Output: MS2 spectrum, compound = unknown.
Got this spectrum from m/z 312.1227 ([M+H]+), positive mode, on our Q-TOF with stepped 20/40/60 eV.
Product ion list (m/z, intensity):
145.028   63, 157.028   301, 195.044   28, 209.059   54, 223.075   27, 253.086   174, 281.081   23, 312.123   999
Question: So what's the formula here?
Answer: C13H18ClN5O2
Question: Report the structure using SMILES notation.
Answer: CNC(=O)C12CCOCC1CN(c1ncnc(N)c1Cl)C2
